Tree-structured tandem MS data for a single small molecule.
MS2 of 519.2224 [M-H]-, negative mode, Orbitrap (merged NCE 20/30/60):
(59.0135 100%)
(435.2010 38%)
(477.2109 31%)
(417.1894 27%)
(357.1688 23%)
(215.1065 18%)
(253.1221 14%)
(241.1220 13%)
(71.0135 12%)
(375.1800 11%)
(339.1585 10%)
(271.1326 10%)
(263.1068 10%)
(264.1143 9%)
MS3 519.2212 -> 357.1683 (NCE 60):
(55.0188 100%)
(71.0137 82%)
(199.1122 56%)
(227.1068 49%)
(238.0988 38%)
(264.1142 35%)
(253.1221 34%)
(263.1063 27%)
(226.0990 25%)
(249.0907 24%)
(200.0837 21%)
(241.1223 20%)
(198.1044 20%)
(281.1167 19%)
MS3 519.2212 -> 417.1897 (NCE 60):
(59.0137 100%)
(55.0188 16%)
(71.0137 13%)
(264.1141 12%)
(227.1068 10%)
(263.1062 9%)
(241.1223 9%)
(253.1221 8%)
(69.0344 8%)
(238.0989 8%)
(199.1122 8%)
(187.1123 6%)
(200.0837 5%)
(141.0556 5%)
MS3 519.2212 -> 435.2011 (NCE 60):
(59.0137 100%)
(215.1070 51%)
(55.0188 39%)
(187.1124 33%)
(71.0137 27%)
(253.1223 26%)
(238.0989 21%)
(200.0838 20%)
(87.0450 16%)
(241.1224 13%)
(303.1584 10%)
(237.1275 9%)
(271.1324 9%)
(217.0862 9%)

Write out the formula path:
C27H35O10- -(C6H10O5)-> C21H25O5-
C27H35O10- -(C4H6O3)-> C23H29O7-
C27H35O10- -(C4H4O2)-> C23H31O8-
Formula: C27H36O10
Class: Hydroxysteroids
Smiles: COC(=O)C1(C)C(OC(C)=O)CC(OC(C)=O)C2(C)c3c(O)cc(C(C)C)cc3C(O)C(OC(C)=O)C12
